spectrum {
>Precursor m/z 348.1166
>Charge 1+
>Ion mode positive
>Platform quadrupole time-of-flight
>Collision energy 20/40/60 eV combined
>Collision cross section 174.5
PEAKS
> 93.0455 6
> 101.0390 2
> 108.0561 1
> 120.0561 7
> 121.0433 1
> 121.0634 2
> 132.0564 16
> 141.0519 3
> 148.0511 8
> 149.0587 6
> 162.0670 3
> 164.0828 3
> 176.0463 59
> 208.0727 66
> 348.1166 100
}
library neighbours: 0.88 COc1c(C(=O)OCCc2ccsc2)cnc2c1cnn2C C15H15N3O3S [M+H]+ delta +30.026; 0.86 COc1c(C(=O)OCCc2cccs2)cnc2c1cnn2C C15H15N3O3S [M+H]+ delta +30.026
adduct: [M+H]+
formula: C17H15F2N3O3
smiles: COc1c(C(=O)OCCc2ccc(F)c(F)c2)cnc2c1cnn2C
